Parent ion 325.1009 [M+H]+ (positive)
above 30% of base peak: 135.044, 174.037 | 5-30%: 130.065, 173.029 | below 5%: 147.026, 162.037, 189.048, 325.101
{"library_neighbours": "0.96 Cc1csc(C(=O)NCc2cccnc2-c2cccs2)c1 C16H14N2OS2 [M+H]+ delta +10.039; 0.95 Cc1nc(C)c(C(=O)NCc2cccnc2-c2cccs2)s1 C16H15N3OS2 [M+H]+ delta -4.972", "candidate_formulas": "C13H19F2O5P (-0.6 ppm), C18H16N2O2S (+1.2 ppm), C13H19F3N2S2 (-1.7 ppm), C7H16ClF3N6O3 (+3.6 ppm); 38 CHNOPSFCl formulas within 5 ppm", "formula": "C18H16N2O2S", "fragments": "174.037 C10H8NS+, 173.029 C10H7NS+, 135.044 C8H7O2+", "smiles": "COc1ccccc1C(=O)NCc1cccnc1-c1cccs1", "instrument": "Orbitrap ID-X", "collision_energy": "45% (normalized)"}
